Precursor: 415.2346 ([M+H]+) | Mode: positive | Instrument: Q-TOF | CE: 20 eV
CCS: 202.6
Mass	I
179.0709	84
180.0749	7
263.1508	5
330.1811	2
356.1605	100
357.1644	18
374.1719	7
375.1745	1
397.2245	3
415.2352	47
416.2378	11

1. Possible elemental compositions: C15H36ClN6O3P (-0.4 ppm), C16H36Cl2N6O2 (-0.9 ppm), C22H30N4O4 (+1.5 ppm), C22H38O3S2 (+2.6 ppm), C18H26N10O2 (+8.0 ppm); 82 CHNOPSFCl formulas within 10 ppm
2. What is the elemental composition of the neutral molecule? C22H30N4O4
3. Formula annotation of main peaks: 356.1605 C19H22N3O4+; 263.1508 C13H19N4O2+; 179.0709 C10H11O3+
4. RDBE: 10
5. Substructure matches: amide; methoxy; benzene ring; pyrazole
6. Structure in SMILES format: COc1cc(C)c(C(=O)NCC2CCn3ncc(C(=O)NC(C)C)c3C2)cc1OC
